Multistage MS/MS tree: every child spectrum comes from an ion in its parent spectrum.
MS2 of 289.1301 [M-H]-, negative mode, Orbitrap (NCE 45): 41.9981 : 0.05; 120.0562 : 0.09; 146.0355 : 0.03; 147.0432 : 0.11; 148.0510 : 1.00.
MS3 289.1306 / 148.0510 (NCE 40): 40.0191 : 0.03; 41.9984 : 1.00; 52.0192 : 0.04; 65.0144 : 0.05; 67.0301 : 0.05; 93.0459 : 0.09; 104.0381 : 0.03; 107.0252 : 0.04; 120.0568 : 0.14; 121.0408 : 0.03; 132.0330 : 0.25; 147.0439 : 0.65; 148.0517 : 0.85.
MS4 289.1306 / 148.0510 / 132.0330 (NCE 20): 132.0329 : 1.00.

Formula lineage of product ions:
C14H17N4O3-, minus C7H11NO2 gives C7H6N3O-, minus H2N gives C7H4N2O-
FORMULA: C14H18N4O3
SMILES: [nH]1c(=O)[nH]c2cc(NC(=O)CN3CCCC3CO)ccc12
NAME: 2-[(2R)-2-(hydroxymethyl)pyrrolidin-1-yl]-N-(2-oxo-2,3-dihydro-1H-1,3-benzodiazol-5-yl)acetamide
